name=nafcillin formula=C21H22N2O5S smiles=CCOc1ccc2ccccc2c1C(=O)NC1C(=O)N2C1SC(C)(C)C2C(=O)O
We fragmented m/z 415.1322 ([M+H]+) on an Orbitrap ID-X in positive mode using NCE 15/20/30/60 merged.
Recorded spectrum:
**above 30% of base peak** 199.0751, 171.0439
**5-30%** 256.0965, 182.0598, 181.0646, 143.0490, 115.0541
**below 5%** 183.0676, 158.9761
